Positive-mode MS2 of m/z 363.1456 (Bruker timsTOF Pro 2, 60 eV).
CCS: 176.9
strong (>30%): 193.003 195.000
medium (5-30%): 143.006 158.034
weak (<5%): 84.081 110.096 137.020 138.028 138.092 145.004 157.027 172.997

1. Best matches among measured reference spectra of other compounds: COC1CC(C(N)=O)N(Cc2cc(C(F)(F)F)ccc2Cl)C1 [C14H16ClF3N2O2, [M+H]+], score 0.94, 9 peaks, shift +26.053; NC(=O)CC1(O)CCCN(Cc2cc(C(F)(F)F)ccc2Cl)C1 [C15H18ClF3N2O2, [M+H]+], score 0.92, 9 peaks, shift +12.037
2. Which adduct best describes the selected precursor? [M+H]+
3. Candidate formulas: C15H27ClF3O2P (-1.7 ppm), C17H22ClF3N2O (+2.9 ppm), C11H26N2O9S (+6.7 ppm), C13H23N4O6P (+7.7 ppm); 96 CHNOPSFCl formulas within 10 ppm
4. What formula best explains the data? C17H22ClF3N2O
5. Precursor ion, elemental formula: C17H23ClF3N2O+
6. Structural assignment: CNC(=O)CCC1CCCCN1Cc1ccc(Cl)c(C(F)(F)F)c1
